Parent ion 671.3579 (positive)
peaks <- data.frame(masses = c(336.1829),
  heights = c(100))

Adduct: [2M+H]+
Formula: C19H21N5O
Fragments: 336.1829 C19H22N5O+
Smiles: CC1CCN(c2ccc(C(=O)Nc3ccc4[nH]ncc4c3)cn2)CC1
Instrument: Bruker timsTOF Pro 2
Collision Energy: stepped 20/40/60 eV
Ccs: 270.6
